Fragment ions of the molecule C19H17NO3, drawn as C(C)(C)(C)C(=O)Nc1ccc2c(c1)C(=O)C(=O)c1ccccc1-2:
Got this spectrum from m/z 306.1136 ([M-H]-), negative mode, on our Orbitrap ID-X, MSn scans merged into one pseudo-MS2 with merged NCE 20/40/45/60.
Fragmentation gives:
peak(306.112, 100) C19H16NO3-; peak(249.042, 68) C15H7NO3-; peak(41.998, 12) CNO-; peak(222.055, 2) C14H8NO2-
